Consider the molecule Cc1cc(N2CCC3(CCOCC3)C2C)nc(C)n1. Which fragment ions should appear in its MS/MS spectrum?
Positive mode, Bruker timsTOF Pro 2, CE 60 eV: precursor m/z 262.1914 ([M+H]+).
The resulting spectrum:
S (30-100%)	136.0876 [C7H10N3+] / 108.0689 [C6H8N2+] / 150.1031 [C8H12N3+]
M (5-30%)	82.0529 / 124.0879 [C6H10N3+] / 123.0801 [C8H11O+] / 107.0609 [C6H7N2+] / 83.0604 / 95.0610 [C5H7N2+] / 79.0545 [C6H7+] / 189.1261 / 91.0543 [C7H7+]
